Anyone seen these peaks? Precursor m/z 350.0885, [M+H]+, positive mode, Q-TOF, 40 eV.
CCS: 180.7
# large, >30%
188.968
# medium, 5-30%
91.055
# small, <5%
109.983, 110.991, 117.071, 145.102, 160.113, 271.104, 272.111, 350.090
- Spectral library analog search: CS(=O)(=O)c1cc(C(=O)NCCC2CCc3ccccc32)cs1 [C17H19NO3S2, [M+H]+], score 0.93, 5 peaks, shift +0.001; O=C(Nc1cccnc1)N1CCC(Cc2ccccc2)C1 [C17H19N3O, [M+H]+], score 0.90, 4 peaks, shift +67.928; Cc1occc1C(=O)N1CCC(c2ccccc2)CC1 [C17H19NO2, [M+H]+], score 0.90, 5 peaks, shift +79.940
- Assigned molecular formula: C17H19NO3S2
- Substructure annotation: amide; sulfone; benzene ring; pyrrolidine; thiophene
- Deduced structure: c1(S(C)(=O)=O)cc(C(=O)N2CCC(Cc3ccccc3)C2)cs1
- Proper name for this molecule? 3-benzyl-1-(5-methanesulfonylthiophene-3-carbonyl)pyrrolidine
